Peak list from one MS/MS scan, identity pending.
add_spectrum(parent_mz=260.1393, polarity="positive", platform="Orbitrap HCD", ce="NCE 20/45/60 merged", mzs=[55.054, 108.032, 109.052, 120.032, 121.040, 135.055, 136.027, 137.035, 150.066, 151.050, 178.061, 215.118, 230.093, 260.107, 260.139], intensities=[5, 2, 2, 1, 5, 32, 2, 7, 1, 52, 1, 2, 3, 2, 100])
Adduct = [M+H]+
Formula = C14H17N3O2
Smiles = COc1cc(-c2noc(C(C)(C)C3CC3)n2)ccn1
